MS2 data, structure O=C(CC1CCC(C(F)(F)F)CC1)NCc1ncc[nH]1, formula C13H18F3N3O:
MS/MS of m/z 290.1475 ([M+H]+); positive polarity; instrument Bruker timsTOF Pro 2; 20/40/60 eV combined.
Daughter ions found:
mz,intensity,formula
81.045,100,C4H5N2+
97.045,5,C6H6F+
98.072,57,C4H8N3+
103.036,3,C5H5F2+
105.070,3,C8H9+
123.061,3,C8H8F+
125.076,12,C8H10F+
145.083,10,C8H11F2+
165.089,3,C8H12F3+
290.148,100,C13H19F3N3O+
